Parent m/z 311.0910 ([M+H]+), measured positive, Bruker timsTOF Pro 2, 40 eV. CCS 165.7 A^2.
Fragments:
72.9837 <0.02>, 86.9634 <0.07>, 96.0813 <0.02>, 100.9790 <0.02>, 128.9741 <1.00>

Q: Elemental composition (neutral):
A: C13H15ClN4O3
Q: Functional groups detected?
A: amide, alcohol, piperidine, furan, aryl chloride
Q: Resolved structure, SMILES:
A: O=C(c1ccoc1Cl)N1CCCC(O)(Cn2ccnn2)C1
